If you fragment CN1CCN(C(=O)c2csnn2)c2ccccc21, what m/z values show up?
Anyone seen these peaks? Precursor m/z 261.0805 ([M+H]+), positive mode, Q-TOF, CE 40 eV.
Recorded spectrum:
84.974 5
118.066 5
119.061 4
130.065 6
132.069 4
133.077 48
147.092 29
148.100 100
156.068 5
157.077 19
159.068 5
171.092 19
172.099 17
185.071 13
199.087 18
200.094 10
Collision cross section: 153.2
